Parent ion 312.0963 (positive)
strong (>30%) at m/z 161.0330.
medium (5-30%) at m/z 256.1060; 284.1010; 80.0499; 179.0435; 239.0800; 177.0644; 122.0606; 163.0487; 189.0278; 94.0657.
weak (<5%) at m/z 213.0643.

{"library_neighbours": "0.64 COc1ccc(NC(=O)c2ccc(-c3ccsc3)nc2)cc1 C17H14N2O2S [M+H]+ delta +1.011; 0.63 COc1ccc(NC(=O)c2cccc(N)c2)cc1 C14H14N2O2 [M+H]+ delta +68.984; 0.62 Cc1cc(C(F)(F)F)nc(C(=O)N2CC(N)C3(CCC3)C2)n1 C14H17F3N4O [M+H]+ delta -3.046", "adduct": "[M+H-NH3]+", "candidate_formulas": "C9H21FN6O2S2 (+1.3 ppm), C14H15F3N4O2 (+2.6 ppm), C14H23F3OS2 (+4.1 ppm), C16H16N4O4 (-4.8 ppm); 59 CHNOPSFCl formulas within 10 ppm", "formula": "C14H15F3N4O2", "rdbe": "8", "smiles": "Cc1cc(C(F)(F)F)nc(C(=O)N2CCCC3CC32C(N)=O)n1", "name": "rac-(1R,6S)-2-[4-methyl-6-(trifluoromethyl)pyrimidine-2-carbonyl]-2-azabicyclo[4.1.0]heptane-1-carboxamide", "instrument": "Bruker timsTOF Pro 2", "collision_energy": "40 eV"}
